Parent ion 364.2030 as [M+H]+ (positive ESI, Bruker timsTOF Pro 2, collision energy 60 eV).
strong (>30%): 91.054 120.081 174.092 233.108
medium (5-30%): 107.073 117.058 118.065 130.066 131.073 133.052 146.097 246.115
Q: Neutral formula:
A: C22H25N3O2
Q: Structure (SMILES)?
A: Cc1ccc(N2CCC(Nc3cc(C(=O)NC4CC4)ccc3C)C2=O)cc1
Q: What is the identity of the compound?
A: N-cyclopropyl-4-methyl-3-{[1-(4-methylphenyl)-2-oxopyrrolidin-3-yl]amino}benzamide
